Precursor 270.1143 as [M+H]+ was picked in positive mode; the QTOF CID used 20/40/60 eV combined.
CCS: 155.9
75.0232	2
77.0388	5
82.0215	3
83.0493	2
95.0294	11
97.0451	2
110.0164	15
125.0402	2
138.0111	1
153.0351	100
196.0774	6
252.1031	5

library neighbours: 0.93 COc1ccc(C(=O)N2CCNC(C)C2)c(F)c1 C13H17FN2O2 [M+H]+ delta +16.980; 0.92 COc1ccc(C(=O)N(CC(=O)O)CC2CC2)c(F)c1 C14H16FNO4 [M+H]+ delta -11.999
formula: C13H16FNO4
precursor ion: C13H17FNO4+
fragments: 153.0351 C8H6FO2+, 110.0164 C6H3FO+, 95.0294 C6H4F+
smiles: COc1ccc(C(=O)NC(C)C(C)C(=O)O)c(F)c1
